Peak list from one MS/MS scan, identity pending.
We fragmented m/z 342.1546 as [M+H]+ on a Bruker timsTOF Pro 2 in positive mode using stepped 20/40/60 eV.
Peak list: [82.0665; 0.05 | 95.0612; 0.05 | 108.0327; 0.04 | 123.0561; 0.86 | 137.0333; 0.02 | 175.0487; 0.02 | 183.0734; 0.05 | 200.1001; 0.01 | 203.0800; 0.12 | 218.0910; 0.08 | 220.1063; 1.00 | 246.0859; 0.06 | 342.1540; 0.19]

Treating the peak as [M+H]+ leaves a neutral of 342.1546 - 1.0073 = 341.1473 Da.
For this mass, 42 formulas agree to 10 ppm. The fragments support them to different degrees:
C11H20N9O2P -1.3 ppm, 100%
C15H18F3N5O +2.9 ppm, 100%
C13H23N7S2 +4.9 ppm, 100%
Fragment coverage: C15H18F3N5O equals C13H23N7S2. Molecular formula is C15H18F3N5O (+2.9 ppm, RDBE 8).
Reading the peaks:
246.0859 C10H11F3N3O+, loss of C5H8N2
220.1063 C9H13F3N3+, loss of C6H6N2O
218.0910 C9H11F3N3+, loss of C6H8N2O
203.0800 C9H10F3N2+, loss of C6H9N3O
123.0561 C6H7N2O+, loss of C9H12F3N3
82.0665 C5H8N+, loss of C10H11F3N4O
Cleavage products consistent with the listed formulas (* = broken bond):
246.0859 *C(=O)N1CCC(c2ncc(C(F)(F)F)[nH]2)CC1
220.1063 *N1CCC(c2ncc(C(F)(F)F)[nH]2)CC1
218.0910 *N1CCC(c2ncc(C(F)(F)F)[nH]2)CC1
203.0800 *CCC(CC*)c1ncc(C(F)(F)F)[nH]1
The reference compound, CCc1[nH]ncc1C(=O)N1CCC(c2ncc(C(F)(F)F)[nH]2)CC1, has the formula C15H18F3N5O.
